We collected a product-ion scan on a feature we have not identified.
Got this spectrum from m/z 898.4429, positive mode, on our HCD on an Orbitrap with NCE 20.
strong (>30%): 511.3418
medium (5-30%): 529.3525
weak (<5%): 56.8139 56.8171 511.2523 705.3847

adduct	[M+NH4]+
formula	C44H64O18
name	22-Acetoxyglycyrrhizin
smiles	CC(=O)OC1CC(C)(C(=O)O)CC2C3=CC(=O)C4C5(C)CCC(OC6OC(C(=O)O)C(O)C(O)C6OC6OC(C(=O)O)C(O)C(O)C6O)C(C)(C)C5CCC4(C)C3(C)CCC12C
